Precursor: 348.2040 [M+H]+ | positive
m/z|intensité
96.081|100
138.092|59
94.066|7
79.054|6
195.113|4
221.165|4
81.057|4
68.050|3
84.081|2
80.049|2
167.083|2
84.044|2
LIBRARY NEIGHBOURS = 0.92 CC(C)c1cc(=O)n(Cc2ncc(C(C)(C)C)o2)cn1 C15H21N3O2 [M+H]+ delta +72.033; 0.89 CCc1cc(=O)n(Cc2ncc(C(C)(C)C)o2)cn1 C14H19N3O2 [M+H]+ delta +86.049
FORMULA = C17H25N5O3
FRAGMENTS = 221.165 C13H21N2O+; 138.092 C8H12NO+; 96.081 C6H10N+; 94.066 C6H8N+; 81.057 C5H7N+; 79.054 C6H7+; 68.050 C4H6N+
DIAGNOSTIC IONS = 84.081 = tetrahydropyridinium (piperidine type)
SMILES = c1(CN2CCC(n3cc(C(=O)OC)nn3)CC2)ncc(C(C)(C)C)o1
NAME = methyl 1-{1-[(5-tert-butyl-1,3-oxazol-2-yl)methyl]piperidin-4-yl}-1H-1,2,3-triazole-4-carboxylate
INSTRUMENT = Bruker timsTOF Pro 2
COLLISION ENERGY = 40 eV
CCS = 190.7
